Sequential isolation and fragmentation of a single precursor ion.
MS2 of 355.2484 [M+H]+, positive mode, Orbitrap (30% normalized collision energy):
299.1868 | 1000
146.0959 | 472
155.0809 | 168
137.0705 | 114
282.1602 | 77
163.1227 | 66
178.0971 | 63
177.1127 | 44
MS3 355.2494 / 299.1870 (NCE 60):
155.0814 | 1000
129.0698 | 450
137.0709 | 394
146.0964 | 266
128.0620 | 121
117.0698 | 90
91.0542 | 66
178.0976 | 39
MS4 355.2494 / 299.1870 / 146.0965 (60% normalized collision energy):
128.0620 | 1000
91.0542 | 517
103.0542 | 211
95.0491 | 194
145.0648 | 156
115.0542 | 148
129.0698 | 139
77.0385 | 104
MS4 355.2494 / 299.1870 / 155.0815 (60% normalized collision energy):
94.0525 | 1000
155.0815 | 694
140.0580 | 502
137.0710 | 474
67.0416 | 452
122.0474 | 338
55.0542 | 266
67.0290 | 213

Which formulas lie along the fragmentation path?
C21H31N4O+, minus C4H8 gives C17H23N4O+, minus C7H11N3O gives C10H12N+
1. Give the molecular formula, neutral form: C21H30N4O
2. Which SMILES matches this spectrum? CC(C)c1cc(C(=O)N2CC(N)C(c3ccccc3)C2)nn1C(C)(C)C
3. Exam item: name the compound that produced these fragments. (3S,4R)-1-[1-tert-butyl-5-(propan-2-yl)-1H-pyrazole-3-carbonyl]-4-phenylpyrrolidin-3-amine
